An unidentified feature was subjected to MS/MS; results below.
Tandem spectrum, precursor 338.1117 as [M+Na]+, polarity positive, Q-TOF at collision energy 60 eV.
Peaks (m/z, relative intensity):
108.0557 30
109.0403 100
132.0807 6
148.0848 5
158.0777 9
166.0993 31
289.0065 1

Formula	C16H17N3O4
Smiles	NC(=O)CCn1nc(-c2ccc3c(c2)OCCCO3)ccc1=O
